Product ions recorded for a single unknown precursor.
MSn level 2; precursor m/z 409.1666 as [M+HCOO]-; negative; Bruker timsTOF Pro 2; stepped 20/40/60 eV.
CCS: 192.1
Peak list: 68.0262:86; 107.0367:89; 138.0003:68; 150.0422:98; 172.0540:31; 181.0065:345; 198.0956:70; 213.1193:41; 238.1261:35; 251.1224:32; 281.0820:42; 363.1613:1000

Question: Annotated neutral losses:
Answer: CH2O2 (formic acid from the adduct) to 363.1613
Question: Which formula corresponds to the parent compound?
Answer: C16H24N6O2S
Question: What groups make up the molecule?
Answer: amide, thioether
Question: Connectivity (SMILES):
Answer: CC(C)C(Sc1nnc(Cn2cncn2)o1)C(=O)NC1CCCCC1
